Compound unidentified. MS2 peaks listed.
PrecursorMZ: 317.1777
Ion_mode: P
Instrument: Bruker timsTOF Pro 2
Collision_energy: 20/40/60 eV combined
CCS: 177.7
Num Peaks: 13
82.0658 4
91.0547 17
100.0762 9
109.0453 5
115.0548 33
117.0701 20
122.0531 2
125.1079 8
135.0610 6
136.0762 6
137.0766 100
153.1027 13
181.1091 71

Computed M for [M+H]+: 317.1777 - 1.0073 = 316.1704
Formula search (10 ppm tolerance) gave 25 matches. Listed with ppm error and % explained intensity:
C17H21FN4O +1.5 ppm, 100%
C14H22F2N4O2 -2.1 ppm, 89%
C15H26FN2O2P -3.7 ppm, 65%
C10H18F2N10 +6.4 ppm, 66%
C14H25FN4OS -9.1 ppm, 89%
Note: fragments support C17H21FN4O best. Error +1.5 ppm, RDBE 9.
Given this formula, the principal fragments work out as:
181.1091 C8H13N4O+, loss of C9H9F
137.0766 C9H10F+, loss of C8H12N4O
135.0610 C9H8F+, loss of C8H14N4O
117.0701 C9H9+, loss of C8H13FN4O
115.0548 C9H7+, loss of C8H15FN4O
100.0762 C5H10NO+, loss of C12H12FN3
91.0547 C7H7+, loss of C10H15FN4O; benzyl/tropylium
The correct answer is 1-({1-[(1S)-1-(4-fluoro-2-methylphenyl)ethyl]-1H-1,2,3-triazol-4-yl}methyl)piperidin-2-one, C17H21FN4O, SMILES Cc1cc(F)ccc1C(C)n1cc(CN2CCCCC2=O)nn1.
